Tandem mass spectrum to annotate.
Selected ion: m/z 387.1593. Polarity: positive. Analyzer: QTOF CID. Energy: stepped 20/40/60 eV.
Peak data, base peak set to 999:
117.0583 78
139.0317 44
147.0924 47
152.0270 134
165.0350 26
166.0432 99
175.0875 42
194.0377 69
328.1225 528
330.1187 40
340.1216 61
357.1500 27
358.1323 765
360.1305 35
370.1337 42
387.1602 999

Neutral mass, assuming [M+H]+: 387.1593 - 1.0073 = 386.1520 Da.
Formula: C20H23ClN4O2, +2.8 ppm, RDBE 11 (one of 112 candidates at 10 ppm).
Subformula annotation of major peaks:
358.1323 C19H21ClN3O2+, loss of CH3N
328.1225 C18H19ClN3O+, loss of C2H5NO
166.0432 C9H9ClN+, loss of C11H15N3O2
152.0270 C8H7ClN+, loss of C12H17N3O2
117.0583 C8H7N+, loss of C12H17ClN3O2
Proposed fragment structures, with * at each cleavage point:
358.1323 *Cc1c(C2(*)CCOCC2)ncn1CC(=O)N1Cc2cccc(Cl)c2C1
152.0270 *N1Cc2cccc(Cl)c2C1
117.0583 *c1cccc2c1CN(*)C2
Spectrum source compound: O=C(Cn1cnc2c1CCNC21CCOCC1)N1Cc2cccc(Cl)c2C1, C20H23ClN4O2.
